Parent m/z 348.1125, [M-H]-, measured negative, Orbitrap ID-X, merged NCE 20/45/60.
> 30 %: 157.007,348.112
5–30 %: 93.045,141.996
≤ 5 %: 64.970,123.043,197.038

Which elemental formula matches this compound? C15H19N5O3S. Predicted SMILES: c1cncc(S(=O)(=O)NC2CCN(c3nccnc3OCC)C2)c1. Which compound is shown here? N-[1-(3-ETHOXYPYRAZIN-2-YL)PYRROLIDIN-3-YL]PYRIDINE-3-SULFONAMIDE.
